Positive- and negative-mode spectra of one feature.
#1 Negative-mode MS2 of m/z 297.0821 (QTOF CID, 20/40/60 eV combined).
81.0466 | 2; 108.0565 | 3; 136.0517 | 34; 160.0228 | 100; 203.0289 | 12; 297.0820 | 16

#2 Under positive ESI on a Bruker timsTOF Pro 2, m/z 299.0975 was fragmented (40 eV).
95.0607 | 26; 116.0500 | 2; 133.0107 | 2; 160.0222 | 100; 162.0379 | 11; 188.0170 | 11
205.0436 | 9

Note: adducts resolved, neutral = 298.0894 from 297.0821 as [M-H]-; 298.0902 from 299.0975 as [M+H]+.
Provide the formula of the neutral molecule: C15H14N4OS
Major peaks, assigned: from the [M-H]- precursor, 203.0289 C10H7N2OS-, 160.0228 C9H6NS-, 136.0517 C6H6N3O-, 108.0565 C5H6N3-
What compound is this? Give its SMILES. Cc1cc(CNC(=O)c2cnc(-c3ccccc3)s2)[nH]n1
State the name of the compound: N-[(3-methyl-1H-pyrazol-5-yl)methyl]-2-phenyl-1,3-thiazole-5-carboxamide
